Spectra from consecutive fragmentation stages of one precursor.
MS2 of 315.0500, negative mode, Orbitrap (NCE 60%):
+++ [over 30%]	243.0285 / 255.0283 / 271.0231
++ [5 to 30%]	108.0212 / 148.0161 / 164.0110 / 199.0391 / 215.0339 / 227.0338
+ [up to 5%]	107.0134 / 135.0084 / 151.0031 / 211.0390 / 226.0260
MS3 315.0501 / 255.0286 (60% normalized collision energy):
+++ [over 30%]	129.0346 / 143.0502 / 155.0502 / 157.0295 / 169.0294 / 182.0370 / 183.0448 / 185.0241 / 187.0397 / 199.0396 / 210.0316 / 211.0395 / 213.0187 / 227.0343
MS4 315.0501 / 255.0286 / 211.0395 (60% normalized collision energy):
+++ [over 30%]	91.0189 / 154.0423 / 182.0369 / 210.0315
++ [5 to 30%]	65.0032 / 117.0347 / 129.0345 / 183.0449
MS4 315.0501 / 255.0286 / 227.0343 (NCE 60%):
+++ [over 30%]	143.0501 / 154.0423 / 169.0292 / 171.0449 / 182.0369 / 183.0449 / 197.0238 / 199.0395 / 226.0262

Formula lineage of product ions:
C16H11O7-, minus C2H4O2 gives C14H7O5-, minus CO2 gives C13H7O3-
C16H11O7-, minus C2H4O2 gives C14H7O5-, minus CO gives C13H7O4-
Ionized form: [M-H]-
Q: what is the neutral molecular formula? C16H12O7
Assign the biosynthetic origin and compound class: Shikimates and Phenylpropanoids > Flavonoids
Which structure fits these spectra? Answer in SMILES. COc1c(-c2ccc(O)c(O)c2)oc2cc(O)cc(O)c2c1=O
Proposed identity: 3-O-Methylquercetin
Where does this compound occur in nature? Cistus laurifolius, Vitex polygama, Vellozia streptophylla and others
